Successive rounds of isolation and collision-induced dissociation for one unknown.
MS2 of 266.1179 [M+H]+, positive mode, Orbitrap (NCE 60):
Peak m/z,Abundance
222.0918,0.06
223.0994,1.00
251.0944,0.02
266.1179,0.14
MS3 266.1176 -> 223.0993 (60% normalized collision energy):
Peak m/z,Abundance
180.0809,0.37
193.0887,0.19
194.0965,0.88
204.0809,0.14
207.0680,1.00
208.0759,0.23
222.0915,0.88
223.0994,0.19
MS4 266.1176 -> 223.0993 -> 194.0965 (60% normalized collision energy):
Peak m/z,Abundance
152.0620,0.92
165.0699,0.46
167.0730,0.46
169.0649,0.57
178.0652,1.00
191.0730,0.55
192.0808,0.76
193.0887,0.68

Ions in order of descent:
C17H16NO2+ -(C2H3O)-> C15H13NO+ -(CHO)-> C14H12N+
formula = C17H15NO2
smiles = COc1ccc2c(-c3ccc(O)c(C)c3)ccnc2c1
